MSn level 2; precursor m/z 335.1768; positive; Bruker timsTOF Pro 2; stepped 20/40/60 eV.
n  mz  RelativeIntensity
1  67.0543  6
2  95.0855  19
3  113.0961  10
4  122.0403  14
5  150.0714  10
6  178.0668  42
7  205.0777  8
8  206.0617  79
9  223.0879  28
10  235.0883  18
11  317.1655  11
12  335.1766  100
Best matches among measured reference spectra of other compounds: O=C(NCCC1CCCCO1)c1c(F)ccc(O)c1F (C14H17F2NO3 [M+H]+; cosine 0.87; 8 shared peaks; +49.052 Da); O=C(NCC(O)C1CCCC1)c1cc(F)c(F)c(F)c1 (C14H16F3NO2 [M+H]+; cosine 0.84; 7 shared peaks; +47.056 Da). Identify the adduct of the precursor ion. [M+H]+. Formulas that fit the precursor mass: C18H23FN2O3 (+0.8 ppm), C19H27O3P (-0.8 ppm), C14H27F4O2P (+3.1 ppm), C26H22 (-7.9 ppm); 37 CHNOPSFCl formulas within 10 ppm. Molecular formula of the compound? C18H23FN2O3. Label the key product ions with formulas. 317.1655 C18H22FN2O2+, 235.0883 C12H12FN2O2+, 223.0879 C11H12FN2O2+, 206.0617 C11H9FNO2+, 178.0668 C10H9FNO+, 150.0714 C9H9FN+, 122.0403 C7H5FN+, 95.0855 C7H11+. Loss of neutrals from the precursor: H2O (water) to 317.1655. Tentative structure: O=C(NCCC1CCCCO1)C1CCN(c2ccc(F)cc2)C1=O.
